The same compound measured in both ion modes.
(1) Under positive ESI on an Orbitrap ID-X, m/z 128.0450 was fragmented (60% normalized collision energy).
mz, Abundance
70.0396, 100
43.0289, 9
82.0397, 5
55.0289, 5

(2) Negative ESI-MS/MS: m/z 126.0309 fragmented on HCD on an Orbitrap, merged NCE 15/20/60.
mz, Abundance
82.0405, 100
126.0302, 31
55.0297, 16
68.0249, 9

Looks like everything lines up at 127.0377 from 128.0450 as [M+H]+, 127.0382 from 126.0309 as [M-H]- neutral.
Q: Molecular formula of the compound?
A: C4H5N3O2
Q: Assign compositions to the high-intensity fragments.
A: from the [M-H]- precursor, 82.0405 C3H4N3-, 68.0249 C2H2N3-
Q: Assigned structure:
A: O=C(O)Cn1cncn1
Q: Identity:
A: Azole-TP 1,2,4 triazole acetic acid
